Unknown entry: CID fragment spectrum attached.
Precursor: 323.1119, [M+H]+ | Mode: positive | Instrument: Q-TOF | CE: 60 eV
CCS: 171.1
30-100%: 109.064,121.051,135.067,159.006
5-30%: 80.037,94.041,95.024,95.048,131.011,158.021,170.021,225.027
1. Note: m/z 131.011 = C6H2F3+
2. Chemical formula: C15H13F3N4O
3. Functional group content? amide; aniline nitrogen; benzene ring; pyrrolidine; pyrimidine; aryl fluoride
4. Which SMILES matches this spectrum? O=C(Nc1cncnc1N1CCCC1)c1ccc(F)c(F)c1F
